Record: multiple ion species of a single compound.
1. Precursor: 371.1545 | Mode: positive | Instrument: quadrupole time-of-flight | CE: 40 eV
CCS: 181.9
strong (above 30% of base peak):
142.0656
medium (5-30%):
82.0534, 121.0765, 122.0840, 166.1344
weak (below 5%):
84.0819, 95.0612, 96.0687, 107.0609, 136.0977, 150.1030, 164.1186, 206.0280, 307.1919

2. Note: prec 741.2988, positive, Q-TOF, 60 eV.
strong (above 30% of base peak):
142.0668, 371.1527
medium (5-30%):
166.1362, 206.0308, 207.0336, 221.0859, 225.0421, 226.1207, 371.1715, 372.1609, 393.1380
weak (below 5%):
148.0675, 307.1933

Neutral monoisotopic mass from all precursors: 370.1472 from 371.1545 as [M+H]+, 370.1458 from 741.2988 as [2M+H]+.
FORMULA: C19H22N4O2S
FRAGMENTS: from the [2M+H]+ precursor, 142.0668 C10H8N+
SMILES: c1cc(CS(=O)(=O)N(C)CC2CCc3nccn3C2)c2ncccc2c1
